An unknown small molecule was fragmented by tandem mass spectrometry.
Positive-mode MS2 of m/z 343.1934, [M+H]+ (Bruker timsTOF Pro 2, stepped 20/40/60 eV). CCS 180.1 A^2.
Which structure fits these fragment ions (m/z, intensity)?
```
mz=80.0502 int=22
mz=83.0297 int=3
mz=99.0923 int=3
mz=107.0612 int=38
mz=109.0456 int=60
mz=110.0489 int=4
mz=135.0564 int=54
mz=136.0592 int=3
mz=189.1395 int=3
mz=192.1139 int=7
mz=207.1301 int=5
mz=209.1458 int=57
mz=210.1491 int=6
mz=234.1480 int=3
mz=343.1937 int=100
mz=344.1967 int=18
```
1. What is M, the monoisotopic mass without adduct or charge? 342.1856
2. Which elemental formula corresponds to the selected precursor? C19H24FN4O+
3. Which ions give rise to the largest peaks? 234.1480 C12H18N4O+, 209.1458 C12H18FN2+, 207.1301 C12H16FN2+, 192.1139 C10H14N3O+, 135.0564 C7H7N2O+, 109.0456 C7H6F+
4. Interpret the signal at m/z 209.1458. C12H18FN2+
5. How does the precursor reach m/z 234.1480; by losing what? C7H6F
6. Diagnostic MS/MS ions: 109.0456 = fluorobenzyl
7. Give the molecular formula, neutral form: C19H23FN4O
8. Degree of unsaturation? 10
9. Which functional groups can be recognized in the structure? amide, tertiary amine, benzene ring, pyrazole, aryl fluoride
10. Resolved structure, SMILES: O=C(c1c[nH]nc1C1CC1)N1CCCN(Cc2ccc(F)cc2)CC1
